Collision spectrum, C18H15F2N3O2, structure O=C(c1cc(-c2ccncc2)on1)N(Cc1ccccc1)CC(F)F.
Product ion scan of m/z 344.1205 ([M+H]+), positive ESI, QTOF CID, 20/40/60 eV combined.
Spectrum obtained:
HIGH [>30%]: m/z 79.042 [C5H5N+] 91.055 [C7H7+] 118.053 [C7H6N2+] 146.048 237.101 344.121 [C18H16F2N3O2+]
MID [5-30%]: m/z 104.050 [C4H7FNO+] 263.082 [C16H11N2O2+]
